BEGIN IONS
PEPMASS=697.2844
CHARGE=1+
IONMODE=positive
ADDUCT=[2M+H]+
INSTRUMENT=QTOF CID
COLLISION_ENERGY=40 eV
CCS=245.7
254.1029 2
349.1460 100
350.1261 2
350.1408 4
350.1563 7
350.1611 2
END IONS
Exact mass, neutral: 348.1398. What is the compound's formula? C17H18F2N4O2. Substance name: 2-(2,4-difluorophenoxy)-1-{4-[(pyridazin-3-yl)amino]piperidin-1-yl}ethan-1-one. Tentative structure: O=C(COc1ccc(F)cc1F)N1CCC(Nc2cccnn2)CC1.
